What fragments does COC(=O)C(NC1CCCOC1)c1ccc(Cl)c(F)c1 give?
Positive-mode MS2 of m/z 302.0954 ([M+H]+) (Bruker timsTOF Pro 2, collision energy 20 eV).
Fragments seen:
302.096 ... 1.00 | 242.075 ... 0.68 | 201.012 ... 0.64 | 173.017 ... 0.43 | 85.065 ... 0.36
Collision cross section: 168.2
